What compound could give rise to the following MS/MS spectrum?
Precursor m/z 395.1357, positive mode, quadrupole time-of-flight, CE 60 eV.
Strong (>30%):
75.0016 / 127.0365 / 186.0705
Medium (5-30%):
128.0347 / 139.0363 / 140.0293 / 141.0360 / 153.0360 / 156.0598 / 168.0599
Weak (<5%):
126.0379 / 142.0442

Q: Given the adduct [M+H]+, what is the neutral mass? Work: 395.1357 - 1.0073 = 394.1284 Da.
formula_candidates=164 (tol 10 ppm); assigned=C18H20F2N4O2S; error=+2.3 ppm; rdbe=10
Annotated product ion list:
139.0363 C8H5F2+, loss of C10H16N4O2S
127.0365 C7H5F2+, loss of C11H16N4O2S
Compound: 3-[1-(2,6-difluorophenyl)cyclobutyl]-1-[5-(oxan-4-yl)-1,3,4-thiadiazol-2-yl]urea. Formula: C18H20F2N4O2S. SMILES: O=C(Nc1nnc(C2CCOCC2)s1)NC1(c2c(F)cccc2F)CCC1.
